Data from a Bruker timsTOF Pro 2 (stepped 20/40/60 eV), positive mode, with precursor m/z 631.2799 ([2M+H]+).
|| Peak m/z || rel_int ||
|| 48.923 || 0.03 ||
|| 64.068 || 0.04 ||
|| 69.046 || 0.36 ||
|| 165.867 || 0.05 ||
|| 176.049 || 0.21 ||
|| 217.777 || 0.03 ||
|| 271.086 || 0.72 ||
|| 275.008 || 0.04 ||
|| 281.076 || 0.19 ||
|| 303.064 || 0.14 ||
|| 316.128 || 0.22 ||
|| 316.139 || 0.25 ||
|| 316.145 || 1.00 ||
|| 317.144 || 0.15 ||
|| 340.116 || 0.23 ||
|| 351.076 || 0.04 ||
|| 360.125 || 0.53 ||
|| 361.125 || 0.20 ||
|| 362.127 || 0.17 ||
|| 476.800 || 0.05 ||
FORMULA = C12H21N5O3S
SMILES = N(C1CCN(C(=O)NCC)C1)S(=O)(=O)c1cn(C)c(C)n1
